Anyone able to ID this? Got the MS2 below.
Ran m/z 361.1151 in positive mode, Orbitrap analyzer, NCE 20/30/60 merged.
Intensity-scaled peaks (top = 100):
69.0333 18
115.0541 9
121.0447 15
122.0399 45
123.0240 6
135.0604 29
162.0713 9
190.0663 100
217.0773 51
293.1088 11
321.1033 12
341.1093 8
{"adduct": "[M+H]+", "precursor_ion": "C19H16F3N2O2+", "neutral_losses": "FH (hydrogen fluoride) to 341.1093", "formula": "C19H15F3N2O2", "groups": "amide; benzene ring; aryl fluoride", "smiles": "O=C(NCCc1coc(-c2ccc(F)cc2)n1)C(F)(F)c1ccccc1", "name": "2,2-difluoro-N-{2-[2-(4-fluorophenyl)-1,3-oxazol-4-yl]ethyl}-2-phenylacetamide"}
